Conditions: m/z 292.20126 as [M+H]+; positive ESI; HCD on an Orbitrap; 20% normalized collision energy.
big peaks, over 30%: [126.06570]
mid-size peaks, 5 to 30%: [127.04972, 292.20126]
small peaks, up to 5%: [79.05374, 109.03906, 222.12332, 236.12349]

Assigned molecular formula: C16H25N3O2. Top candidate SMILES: CCC(CC)n1nc(C)cc1C(=O)NC1C=CC(CO)C1.
